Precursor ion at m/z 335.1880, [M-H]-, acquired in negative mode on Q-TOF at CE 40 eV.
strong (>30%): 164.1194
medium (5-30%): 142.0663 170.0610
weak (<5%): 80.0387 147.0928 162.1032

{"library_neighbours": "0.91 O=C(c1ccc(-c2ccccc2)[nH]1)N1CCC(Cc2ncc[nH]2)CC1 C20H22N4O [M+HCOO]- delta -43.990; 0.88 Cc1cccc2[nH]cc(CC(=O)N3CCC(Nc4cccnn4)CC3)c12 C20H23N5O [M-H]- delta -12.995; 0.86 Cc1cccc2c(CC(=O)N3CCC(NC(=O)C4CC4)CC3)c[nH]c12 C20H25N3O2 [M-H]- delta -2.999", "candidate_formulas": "C20H24N4O (+0.8 ppm), C18H29N2O2P (-4.1 ppm), C16H32O5S (-5.3 ppm); 26 CHNOPSFCl formulas within 10 ppm", "formula": "C20H24N4O", "name": "1-{4-[(1H-imidazol-2-yl)methyl]piperidin-1-yl}-2-(7-methyl-1H-indol-3-yl)ethan-1-one", "smiles": "Cc1cccc2c(CC(=O)N3CCC(Cc4ncc[nH]4)CC3)c[nH]c12"}
